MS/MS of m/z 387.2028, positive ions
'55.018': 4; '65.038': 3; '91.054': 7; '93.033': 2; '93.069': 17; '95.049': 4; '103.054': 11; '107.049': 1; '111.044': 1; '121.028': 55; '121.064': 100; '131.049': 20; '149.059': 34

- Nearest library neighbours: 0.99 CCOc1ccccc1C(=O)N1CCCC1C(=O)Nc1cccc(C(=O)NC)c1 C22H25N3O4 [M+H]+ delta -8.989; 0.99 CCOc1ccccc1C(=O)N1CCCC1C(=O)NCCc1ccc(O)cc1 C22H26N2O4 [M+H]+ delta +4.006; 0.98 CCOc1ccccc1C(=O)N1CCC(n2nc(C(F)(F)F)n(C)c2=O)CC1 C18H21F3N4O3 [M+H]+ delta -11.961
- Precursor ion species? [M+H]+
- Neutral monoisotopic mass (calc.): 386.1954
- Formula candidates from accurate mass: C20H26N4O4 (+0.3 ppm), C13H26N10O2S (-1.5 ppm), C16H30F3N2O3P (+2.4 ppm); 41 CHNOPSFCl formulas within 5 ppm
- Candidate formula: C20H26N4O4
- Note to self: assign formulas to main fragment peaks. 149.059 C9H9O2+; 121.064 C8H9O+; 121.028 C7H5O2+
- Single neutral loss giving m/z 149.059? C11H18N4O2
- Which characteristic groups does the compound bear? amide, methoxy, benzene ring, pyrrolidine, pyrazole
- Which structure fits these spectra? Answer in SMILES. COCCn1cc(NC(=O)C2CCCN2C(=O)c2ccccc2OCC)cn1
- MS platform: Orbitrap ID-X
- Which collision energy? NCE 60%
